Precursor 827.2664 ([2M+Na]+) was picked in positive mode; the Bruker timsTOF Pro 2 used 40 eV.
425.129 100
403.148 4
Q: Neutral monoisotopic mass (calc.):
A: 402.1380
Q: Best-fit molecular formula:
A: C24H19FN2O3
